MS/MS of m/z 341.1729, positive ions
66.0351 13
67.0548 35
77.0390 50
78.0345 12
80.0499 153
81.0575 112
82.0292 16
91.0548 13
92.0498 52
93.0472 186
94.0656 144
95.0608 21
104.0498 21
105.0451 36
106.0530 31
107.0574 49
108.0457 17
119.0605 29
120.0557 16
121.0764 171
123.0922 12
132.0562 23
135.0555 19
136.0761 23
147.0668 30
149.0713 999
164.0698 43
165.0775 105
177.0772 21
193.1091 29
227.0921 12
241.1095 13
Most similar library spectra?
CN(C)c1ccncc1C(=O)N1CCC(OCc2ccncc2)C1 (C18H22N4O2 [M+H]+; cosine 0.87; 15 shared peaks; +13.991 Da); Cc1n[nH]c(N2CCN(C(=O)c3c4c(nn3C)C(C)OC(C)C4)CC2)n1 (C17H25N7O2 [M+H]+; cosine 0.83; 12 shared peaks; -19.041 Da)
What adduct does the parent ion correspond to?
[M+H]+
Neutral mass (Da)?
340.1648
Formulas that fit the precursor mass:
C17H20N6O2 (+2.5 ppm), C14H24ClF3N4 (+4.3 ppm), C18H25FO5 (-8.8 ppm), C15H19F3N6 (+9.7 ppm); 49 CHNOPSFCl formulas within 10 ppm
Which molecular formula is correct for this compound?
C17H20N6O2
What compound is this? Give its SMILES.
CCn1c(C)cc2[nH]nc(NC(=O)c3c4c(nn3C)CCC4)c2c1=O
Instrument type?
Bruker timsTOF Pro 2
Energy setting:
60 eV
Collision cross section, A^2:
186.5
